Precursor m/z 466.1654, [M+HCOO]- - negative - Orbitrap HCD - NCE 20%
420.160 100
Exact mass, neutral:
421.1671
Formula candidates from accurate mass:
C15H26Cl2FN9 (-0.1 ppm), C20H27N3O5S (+0.1 ppm), C19H25FN5O3P (-1.7 ppm), C12H27Cl2F2N9O (-2.8 ppm), C12H26ClF2N7O5 (+4.7 ppm); 73 CHNOPSFCl formulas within 5 ppm
Best-fit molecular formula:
C20H27N3O5S
What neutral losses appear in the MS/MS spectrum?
CH2O2 (formic acid from the adduct) to 420.160
Calc. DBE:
9
What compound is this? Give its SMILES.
CC1Oc2ccc(S(=O)(=O)N3CCC(C(=O)NC4CCCC4)CC3)cc2NC1=O
What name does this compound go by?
N-cyclopentyl-1-[(2-methyl-3-oxo-3,4-dihydro-2H-1,4-benzoxazin-6-yl)sulfonyl]piperidine-4-carboxamide
